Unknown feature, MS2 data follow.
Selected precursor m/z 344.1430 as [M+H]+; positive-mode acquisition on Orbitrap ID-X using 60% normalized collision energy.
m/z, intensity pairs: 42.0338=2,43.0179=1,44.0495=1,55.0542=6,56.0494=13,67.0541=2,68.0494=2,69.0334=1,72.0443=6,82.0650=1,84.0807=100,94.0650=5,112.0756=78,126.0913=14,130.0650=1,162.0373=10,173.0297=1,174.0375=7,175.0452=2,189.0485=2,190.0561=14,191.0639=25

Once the [M+H]+ adduct is accounted for, M = 344.1430 - 1.0073 = 343.1357 Da.
29 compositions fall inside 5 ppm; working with C18H21N3O2S (+0.8 ppm; RDBE 10).
Main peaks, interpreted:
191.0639 C10H11N2S+, loss of C8H11NO2
190.0561 C10H10N2S+, loss of C8H12NO2
162.0373 C9H8NS+, loss of C9H14N2O2
126.0913 C7H12NO+, loss of C11H10N2OS
112.0756 C6H10NO+, loss of C12H12N2OS
84.0807 C5H10N+, loss of C13H12N2O2S; tetrahydropyridinium (piperidine type)
56.0494 C3H6N+, loss of C15H16N2O2S
Correct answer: CC(=O)N1CCC(C(=O)NCc2ccnc(-c3cccs3)c2)CC1 with formula C18H21N3O2S
